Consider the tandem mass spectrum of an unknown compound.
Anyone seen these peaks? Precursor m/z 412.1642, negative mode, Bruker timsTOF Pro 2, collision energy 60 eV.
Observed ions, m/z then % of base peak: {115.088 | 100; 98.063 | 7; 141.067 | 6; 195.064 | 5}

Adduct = [M+HCOO]-
Formula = C18H26ClN3O3
Smiles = CCNC(=O)C(C)NC(=O)NCC1(c2cccc(Cl)c2)CCOCC1
